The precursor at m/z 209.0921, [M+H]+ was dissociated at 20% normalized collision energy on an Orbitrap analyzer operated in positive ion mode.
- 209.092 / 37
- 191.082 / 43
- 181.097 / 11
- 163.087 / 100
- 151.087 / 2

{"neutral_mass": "208.0848", "formula": "C10H12N2O3", "fragments": "191.082 C10H11N2O2+, 181.097 C9H13N2O2+, 163.087 C9H11N2O+", "neutral_losses": "H2O (water) to 191.082; CO (carbon monoxide) to 181.097; CH2O2 (formic acid (or H2O + CO)) to 163.087", "smiles": "c12c(cnn(CC(=O)O)c1=O)CCCC2"}
